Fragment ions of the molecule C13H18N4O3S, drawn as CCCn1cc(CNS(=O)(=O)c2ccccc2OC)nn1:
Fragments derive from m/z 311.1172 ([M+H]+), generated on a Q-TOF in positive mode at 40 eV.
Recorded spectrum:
# mass/charge;abundance;label
77.040;100;C6H5+
96.081;87;
171.012;47;C7H7O3S+
114.092;44;
79.055;35;C6H7+
97.011;30;C5H5S+
123.045;26;
125.006;25;C6H5OS+
80.050;18;
94.066;17;
95.050;12;C6H7O+
